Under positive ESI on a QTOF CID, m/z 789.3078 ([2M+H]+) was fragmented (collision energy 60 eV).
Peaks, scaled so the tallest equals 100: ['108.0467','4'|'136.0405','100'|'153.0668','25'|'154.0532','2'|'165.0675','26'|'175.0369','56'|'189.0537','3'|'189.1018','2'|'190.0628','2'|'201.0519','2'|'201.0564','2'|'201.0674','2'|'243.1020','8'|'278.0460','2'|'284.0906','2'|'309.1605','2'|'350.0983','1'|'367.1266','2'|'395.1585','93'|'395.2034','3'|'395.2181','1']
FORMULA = C20H21F3N2O3
SMILES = CC1(Cc2ccc(OC(F)(F)F)cc2)CCCN1C(=O)c1ncoc1C1CC1
